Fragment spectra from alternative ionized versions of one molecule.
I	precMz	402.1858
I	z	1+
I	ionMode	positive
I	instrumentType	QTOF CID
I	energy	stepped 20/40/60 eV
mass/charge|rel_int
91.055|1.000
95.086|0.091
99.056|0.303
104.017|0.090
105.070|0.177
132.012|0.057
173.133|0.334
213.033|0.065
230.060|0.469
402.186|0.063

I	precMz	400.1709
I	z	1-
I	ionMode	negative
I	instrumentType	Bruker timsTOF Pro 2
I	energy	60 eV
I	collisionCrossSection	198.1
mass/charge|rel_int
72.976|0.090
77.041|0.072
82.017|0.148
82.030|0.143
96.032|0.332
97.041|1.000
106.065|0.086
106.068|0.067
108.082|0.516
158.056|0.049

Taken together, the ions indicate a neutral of 401.1785 from 402.1858 as [M+H]+; 401.1782 from 400.1709 as [M-H]-.
Q: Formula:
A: C21H27N3O3S
Q: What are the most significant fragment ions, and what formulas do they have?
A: from the [M-H]- precursor, 108.082 C7H10N-, 97.041 C4H5N2O-, 96.032 C4H4N2O-, 82.030 C4H4NO-, 82.017 C3H2N2O-
Q: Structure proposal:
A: c1ccccc1C(NC(=O)CSCC(=O)Nc1cc(C)on1)C1CCCCC1
